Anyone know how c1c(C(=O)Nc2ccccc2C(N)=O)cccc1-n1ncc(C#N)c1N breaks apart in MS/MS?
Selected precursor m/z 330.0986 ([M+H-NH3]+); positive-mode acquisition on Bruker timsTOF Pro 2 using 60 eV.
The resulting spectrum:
MINOR (<5%) | 92.0501 [C6H6N+] 114.0341 [C8H4N+] 139.0293 [C9H3N2+] 139.0535 142.0511 [C9H6N2+] 155.0473 166.0647 [C12H8N+] 167.0471 211.0607 [C11H7N4O+]
MODERATE (5-30%) | 102.0338 [C7H4N+] 117.0448 [C7H5N2+] 118.0527 [C7H6N2+] 141.0449 [C9H5N2+] 146.0241 [C8H4NO2+] 166.0401 [C10H4N3+] 182.0590
MAJOR (>30%) | 90.0340 [C6H4N+] 129.0450 [C8H5N2+] 156.0559 [C9H6N3+] 183.0664 [C10H7N4+]
CCS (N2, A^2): 187.1
